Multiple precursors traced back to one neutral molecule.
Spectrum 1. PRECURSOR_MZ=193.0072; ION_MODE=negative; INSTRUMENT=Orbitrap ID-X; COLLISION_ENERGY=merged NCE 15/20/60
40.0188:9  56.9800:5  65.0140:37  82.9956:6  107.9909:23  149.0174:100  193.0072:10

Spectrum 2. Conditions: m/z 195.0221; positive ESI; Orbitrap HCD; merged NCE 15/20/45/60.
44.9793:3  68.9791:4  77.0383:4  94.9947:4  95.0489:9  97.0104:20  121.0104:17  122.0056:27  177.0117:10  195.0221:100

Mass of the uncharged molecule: 194.0145 from 193.0072 as [M-H]-; 194.0148 from 195.0221 as [M+H]+.
Proposed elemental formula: C8H6N2O2S. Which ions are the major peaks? from the [M-H]- precursor, 149.0174 C7H5N2S-; 82.9956 C4H3S-; 65.0140 C3HN2-. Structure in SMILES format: O=C(O)c1cc(-c2cccs2)[nH]n1.
